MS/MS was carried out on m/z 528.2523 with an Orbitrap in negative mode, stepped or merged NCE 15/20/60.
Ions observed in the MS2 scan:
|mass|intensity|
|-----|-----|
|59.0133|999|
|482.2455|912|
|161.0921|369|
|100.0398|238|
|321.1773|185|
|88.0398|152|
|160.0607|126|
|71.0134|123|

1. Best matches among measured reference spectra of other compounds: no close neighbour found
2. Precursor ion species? [M+HCOO]-
3. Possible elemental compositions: C18H37N5O10 (+0.1 ppm), C20H39F5NO4P (+0.8 ppm), C24H41ClF3NOS (-1.8 ppm), C27H37N3O3S (-3.0 ppm), C19H39ClFN7O2S (-3.6 ppm); 72 CHNOPSFCl formulas within 5 ppm
4. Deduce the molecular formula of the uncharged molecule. C18H37N5O10
5. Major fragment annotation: 482.2455 C18H36N5O10-, 100.0398 C4H6NO2-, 59.0133 C2H3O2-
6. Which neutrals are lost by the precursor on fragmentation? CH2O2 (formic acid from the adduct) to 482.2455
7. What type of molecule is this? Organic oxygen compounds > Organooxygen compounds > Carbohydrates and carbohydrate conjugates
8. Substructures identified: alcohol; primary amine; glycoside
9. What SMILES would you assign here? NCC1OC(OC2C(N)CC(N)C(OC3OC(CO)C(O)C(N)C3O)C2O)C(N)C(O)C1O
10. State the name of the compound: bekanamycin
